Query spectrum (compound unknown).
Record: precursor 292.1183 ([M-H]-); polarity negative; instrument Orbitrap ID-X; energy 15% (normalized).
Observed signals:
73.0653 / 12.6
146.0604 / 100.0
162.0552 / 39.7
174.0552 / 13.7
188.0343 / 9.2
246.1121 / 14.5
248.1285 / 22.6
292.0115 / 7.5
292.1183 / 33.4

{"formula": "C15H19NO5", "smiles": "CC(C)(C)OC(=O)N1CCc2cc(O)ccc2C1C(=O)O"}
